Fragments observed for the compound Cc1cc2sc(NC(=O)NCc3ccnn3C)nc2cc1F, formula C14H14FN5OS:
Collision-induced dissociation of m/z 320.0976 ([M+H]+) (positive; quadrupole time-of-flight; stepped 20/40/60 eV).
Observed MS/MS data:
Ion m/z	I	label
83.0614	3	C4H7N2+
95.0614	50
112.0878	8	C5H10N3+
138.0671	100	C6H8N3O+
141.0183	5
156.0290	3
168.0164	6
182.0081	5
183.0396	87	C8H8FN2S+
209.0190	31	C9H6FN2OS+
238.0449	2	C10H9FN3OS+
320.0988	5	C14H15FN5OS+
